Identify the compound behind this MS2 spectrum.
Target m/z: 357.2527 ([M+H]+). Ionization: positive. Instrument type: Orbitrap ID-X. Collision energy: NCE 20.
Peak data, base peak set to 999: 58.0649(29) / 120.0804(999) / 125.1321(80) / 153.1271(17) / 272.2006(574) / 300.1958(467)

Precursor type [M+H]+; M(neutral) = 357.2527 - 1.0073 = 356.2454 Da.
11 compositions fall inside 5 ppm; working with C22H32N2O2 (-2.7 ppm; RDBE 8).
Proposed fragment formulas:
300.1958 C19H26NO2+, loss of C3H7N
272.2006 C18H26NO+, loss of C4H7NO
125.1321 C9H17+, loss of C13H16N2O2
120.0804 C8H10N+, loss of C14H23NO2; phenylalanine immonium
Structural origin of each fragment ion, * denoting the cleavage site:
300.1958 *C(=O)C(Cc1ccccc1)NC(=O)C1CCC(C(C)C)CC1
272.2006 *C(Cc1ccccc1)NC(=O)C1CCC(C(C)C)CC1
125.1321 *C1CCC(C(C)C)CC1
120.0804 *NC(*)Cc1ccccc1
Correct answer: CC(C)C1CCC(C(=O)NC(Cc2ccccc2)C(=O)NC2CC2)CC1 with formula C22H32N2O2
